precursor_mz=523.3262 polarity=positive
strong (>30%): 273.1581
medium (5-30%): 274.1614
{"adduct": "[2M+Na]+", "formula": "C14H22N2O2", "precursor_ion": "C28H44N4NaO4+", "fragments": "273.1581 C14H22N2NaO2+", "instrument": "Bruker timsTOF Pro 2", "collision_energy": "60 eV", "ccs": "224.9"}
